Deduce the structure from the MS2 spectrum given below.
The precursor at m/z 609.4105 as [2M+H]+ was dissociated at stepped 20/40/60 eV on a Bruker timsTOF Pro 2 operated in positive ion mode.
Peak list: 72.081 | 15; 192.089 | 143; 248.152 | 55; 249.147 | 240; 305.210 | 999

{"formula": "C15H24N6O", "smiles": "CN1CCCN(c2nc3c(cnn3C(C)(C)C)c(=O)[nH]2)CC1", "name": "1-tert-butyl-6-(4-methyl-1,4-diazepan-1-yl)-1H,4H,5H-pyrazolo[3,4-d]pyrimidin-4-one"}
